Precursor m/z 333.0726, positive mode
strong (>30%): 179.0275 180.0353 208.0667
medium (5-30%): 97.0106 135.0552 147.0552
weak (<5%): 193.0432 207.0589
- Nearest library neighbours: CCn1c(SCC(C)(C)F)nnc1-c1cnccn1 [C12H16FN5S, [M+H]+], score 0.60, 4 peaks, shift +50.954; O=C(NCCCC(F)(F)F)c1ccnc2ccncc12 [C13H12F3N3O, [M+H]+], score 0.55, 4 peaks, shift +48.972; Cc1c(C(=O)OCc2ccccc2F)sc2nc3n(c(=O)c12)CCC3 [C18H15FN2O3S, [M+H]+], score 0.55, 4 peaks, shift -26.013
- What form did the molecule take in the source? [M+H]+
- Neutral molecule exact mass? 332.0653
- Candidate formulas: C16H16N2O2S2 (0.0 ppm), C8H18ClFN6OS2 (-0.9 ppm), C12H19ClF2O4S (-2.2 ppm), C15H12N2O7 (+2.6 ppm), C9H14ClN8O2P (-3.8 ppm); 50 CHNOPSFCl formulas within 5 ppm
- Which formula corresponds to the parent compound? C16H16N2O2S2
- Identify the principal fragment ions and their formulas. 208.0667 C10H12N2OS+, 180.0353 C8H8N2OS+, 179.0275 C8H7N2OS+, 147.0552 C8H7N2O+, 97.0106 C5H5S+
- double_bond_equivalents: 10
- Substructures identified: ketone; thioether; benzene ring; thiophene; imidazole
- What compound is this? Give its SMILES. CCOc1ccc2c(c1)nc(SCC(=O)c1cccs1)n2C
- Which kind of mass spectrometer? Orbitrap ID-X
- Collision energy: NCE 60%
